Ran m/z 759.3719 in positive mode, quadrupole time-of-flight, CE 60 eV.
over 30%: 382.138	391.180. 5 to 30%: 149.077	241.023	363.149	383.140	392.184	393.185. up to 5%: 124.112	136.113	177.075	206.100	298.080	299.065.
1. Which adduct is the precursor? [2M+Na]+
2. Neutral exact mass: 368.1900
3. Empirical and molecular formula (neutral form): C22H25FN2O2
4. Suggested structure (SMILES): Cc1cc(C)c(NC(=O)CNC(=O)C2(c3cccc(F)c3)CCC2)c(C)c1
